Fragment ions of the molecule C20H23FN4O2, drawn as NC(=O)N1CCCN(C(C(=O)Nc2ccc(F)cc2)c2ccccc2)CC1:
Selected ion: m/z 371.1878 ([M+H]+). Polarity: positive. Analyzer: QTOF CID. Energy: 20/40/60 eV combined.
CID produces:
{"mzs": [328.1833, 200.0880, 189.1396, 150.0361, 122.0410, 91.0549, 371.1882, 95.0298, 101.1080, 232.1457, 228.0826, 326.1304],
 "intensities": [100, 32, 28, 23, 14, 7, 7, 5, 4, 4, 4, 3],
 "assignment": ["C19H23FN3O+", "C13H11FN+", "", "C8H5FNO+", "C7H5FN+", "", "C20H24FN4O2+", "C6H4F+", "C5H13N2+", "", "C14H11FNO+", "C18H17FN3O2+"]}
Ion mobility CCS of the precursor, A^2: 190.4
